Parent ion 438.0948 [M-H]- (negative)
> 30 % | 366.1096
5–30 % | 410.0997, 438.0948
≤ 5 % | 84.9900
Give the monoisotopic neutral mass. 439.1031
Candidate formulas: C24H16F3NO4 (-2.4 ppm), C13H21N5O10S (+2.6 ppm), C20H20F3N3OS2 (+4.8 ppm); 127 CHNOPSFCl formulas within 5 ppm
Give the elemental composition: C24H16F3NO4
Record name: Tiplaxtinin
SMILES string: O=C(O)C(=O)c1cn(Cc2ccccc2)c2ccc(-c3ccc(OC(F)(F)F)cc3)cc12
MS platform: Orbitrap ID-X
Energy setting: NCE 20
